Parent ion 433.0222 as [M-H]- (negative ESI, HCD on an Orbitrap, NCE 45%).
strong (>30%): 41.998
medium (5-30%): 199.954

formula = C17H12Cl2N6O4
precursor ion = C17H11Cl2N6O4-
fragments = 41.998 CNO-
class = Organic oxygen compounds > Organooxygen compounds > Ethers
smiles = CC(C)c1cc(Oc2c(Cl)cc(-n3nc(C#N)c(=O)[nH]c3=O)cc2Cl)n[nH]c1=O
name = Resmetirom
